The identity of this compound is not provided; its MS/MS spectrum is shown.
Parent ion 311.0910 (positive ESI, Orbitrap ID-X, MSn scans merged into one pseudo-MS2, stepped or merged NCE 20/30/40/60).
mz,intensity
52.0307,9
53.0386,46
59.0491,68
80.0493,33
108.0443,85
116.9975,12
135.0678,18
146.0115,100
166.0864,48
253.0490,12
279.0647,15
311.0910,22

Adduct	[M+H]+
Formula	C13H15ClN4O3
Smiles	n1cc(CNc2cn[nH]c(=O)c2Cl)ccc1OCCOC
